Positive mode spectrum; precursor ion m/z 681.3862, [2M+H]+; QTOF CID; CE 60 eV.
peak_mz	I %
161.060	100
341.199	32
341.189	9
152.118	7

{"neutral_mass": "340.1899", "formula": "C19H24N4O2", "groups": "methoxy, secondary amine, benzene ring, furan", "smiles": "O(C)c1cccc2cc(CNCCc3nnc4n3CCCCC4)oc12", "name": "[(7-methoxy-1-benzofuran-2-yl)methyl](2-{5H,6H,7H,8H,9H-[1,2,4]triazolo[4,3-a]azepin-3-yl}ethyl)amine"}
